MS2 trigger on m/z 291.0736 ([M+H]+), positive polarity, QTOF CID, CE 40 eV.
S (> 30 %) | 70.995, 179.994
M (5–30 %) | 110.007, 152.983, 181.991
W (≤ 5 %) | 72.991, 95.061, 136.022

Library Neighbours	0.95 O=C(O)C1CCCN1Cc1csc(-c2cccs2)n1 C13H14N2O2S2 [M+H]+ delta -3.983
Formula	C13H14N4S2
Fragments	179.994 C8H6NS2+, 110.007 C5H4NS+
Smiles	N(CCn1cccn1)Cc1csc(-c2cccs2)n1
